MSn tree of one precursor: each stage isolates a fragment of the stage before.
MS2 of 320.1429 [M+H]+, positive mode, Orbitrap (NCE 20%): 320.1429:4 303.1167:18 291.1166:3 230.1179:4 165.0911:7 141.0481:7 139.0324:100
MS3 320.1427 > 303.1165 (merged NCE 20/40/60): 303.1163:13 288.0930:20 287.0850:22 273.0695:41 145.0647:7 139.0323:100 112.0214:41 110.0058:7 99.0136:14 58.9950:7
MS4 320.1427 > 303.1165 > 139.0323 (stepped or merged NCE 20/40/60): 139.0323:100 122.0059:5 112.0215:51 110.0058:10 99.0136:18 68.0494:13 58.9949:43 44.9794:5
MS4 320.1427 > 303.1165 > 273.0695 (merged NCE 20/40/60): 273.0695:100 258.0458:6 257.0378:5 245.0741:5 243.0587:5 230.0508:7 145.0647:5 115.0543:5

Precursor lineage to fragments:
C16H22N3O2S+ -(H3N)-> C16H19N2O2S+ -(C10H12O2)-> C6H7N2S+
C16H22N3O2S+ -(H3N)-> C16H19N2O2S+ -(C2H6)-> C14H13N2O2S+
Which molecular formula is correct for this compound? C16H21N3O2S. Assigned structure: COc1ccc(CCNCc2cnc(SC)nc2)cc1OC.
